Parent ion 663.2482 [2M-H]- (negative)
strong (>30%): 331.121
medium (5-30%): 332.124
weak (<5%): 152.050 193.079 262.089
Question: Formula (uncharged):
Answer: C16H17FN4O3
Question: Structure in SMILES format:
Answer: Cc1ccc(F)c(C(=O)NC2CC(C(=O)O)CC2n2ccnn2)c1
Question: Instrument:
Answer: Bruker timsTOF Pro 2
Question: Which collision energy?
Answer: stepped 20/40/60 eV
Question: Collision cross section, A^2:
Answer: 241.4
